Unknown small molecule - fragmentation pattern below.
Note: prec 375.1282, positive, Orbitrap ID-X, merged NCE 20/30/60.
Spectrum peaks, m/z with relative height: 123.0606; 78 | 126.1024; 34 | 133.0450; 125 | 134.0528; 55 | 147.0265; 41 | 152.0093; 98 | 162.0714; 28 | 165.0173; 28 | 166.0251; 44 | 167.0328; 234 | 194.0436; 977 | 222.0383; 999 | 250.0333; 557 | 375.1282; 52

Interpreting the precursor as [M+H]+ gives M = 375.1282 - 1.0073, i.e. 374.1209 Da.
Elemental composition C18H19FN4O2S (-0.9 ppm, RDBE 11), picked from 60 formulas within 5 ppm.
Main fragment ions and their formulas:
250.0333 C12H9FNO2S+, loss of C6H11N3
222.0383 C11H9FNOS+, loss of C7H11N3O
194.0436 C10H9FNS+, loss of C8H11N3O2
126.1024 C6H12N3+, loss of C12H8FNO2S
Explained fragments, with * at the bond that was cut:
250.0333 *C(=O)Cn1c(-c2ccc(F)cc2)c(C)sc1=O
222.0383 *Cn1c(-c2ccc(F)cc2)c(C)sc1=O
126.1024 *Nc1cn(C)nc1CC
So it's CCc1nn(C)cc1NC(=O)Cn1c(-c2ccc(F)cc2)c(C)sc1=O, which fits C18H19FN4O2S.
